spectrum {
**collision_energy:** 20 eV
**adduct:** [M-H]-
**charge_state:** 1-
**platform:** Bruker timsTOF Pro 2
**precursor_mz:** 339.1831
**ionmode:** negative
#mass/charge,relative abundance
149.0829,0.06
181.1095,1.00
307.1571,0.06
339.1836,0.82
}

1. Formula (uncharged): C19H24N4O2
2. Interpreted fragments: 307.1571 C18H19N4O-, 181.1095 C8H13N4O-, 149.0829 C7H9N4-
3. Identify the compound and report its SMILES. COC1CC(c2nc(C)n[nH]2)N(C(=O)CCC=Cc2ccccc2)C1
